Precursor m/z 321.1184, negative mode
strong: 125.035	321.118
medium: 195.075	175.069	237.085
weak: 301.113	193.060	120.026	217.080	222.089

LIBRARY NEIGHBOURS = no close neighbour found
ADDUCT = [M-H]-
FORMULA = C12H17F3N4O3
GROUPS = amide, tertiary amine, morpholine, trifluoromethyl
SMILES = Cc1noc(C2CN(CC(=O)NCC(F)(F)F)CC(C)O2)n1
INSTRUMENT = Bruker timsTOF Pro 2
COLLISION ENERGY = 20 eV
CCS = 174.8
